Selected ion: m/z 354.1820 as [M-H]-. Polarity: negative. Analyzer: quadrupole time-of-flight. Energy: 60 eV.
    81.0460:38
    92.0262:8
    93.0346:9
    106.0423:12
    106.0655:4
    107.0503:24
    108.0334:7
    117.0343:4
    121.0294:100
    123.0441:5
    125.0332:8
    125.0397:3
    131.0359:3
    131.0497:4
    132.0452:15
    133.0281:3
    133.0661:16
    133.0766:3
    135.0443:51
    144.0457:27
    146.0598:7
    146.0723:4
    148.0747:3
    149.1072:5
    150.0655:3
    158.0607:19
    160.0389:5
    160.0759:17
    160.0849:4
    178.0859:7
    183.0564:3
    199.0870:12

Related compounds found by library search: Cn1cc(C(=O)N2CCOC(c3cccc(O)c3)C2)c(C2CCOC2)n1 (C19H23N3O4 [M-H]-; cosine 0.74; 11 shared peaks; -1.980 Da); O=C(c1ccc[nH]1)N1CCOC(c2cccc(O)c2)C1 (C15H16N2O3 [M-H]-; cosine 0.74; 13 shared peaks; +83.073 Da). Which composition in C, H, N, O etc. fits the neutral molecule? C20H25N3O3. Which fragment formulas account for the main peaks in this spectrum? 160.0759 C10H10NO-; 158.0607 C10H8NO-; 144.0457 C9H6NO-; 135.0443 C8H7O2-; 133.0661 C9H9O-; 121.0294 C7H5O2-; 107.0503 C7H7O-; 81.0460 C4H5N2-. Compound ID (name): 3-{4-[1-(1-cyclopropylethyl)-5-methyl-1H-pyrazole-3-carbonyl]morpholin-2-yl}phenol. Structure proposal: Cc1cc(C(=O)N2CCOC(c3cccc(O)c3)C2)nn1C(C)C1CC1.
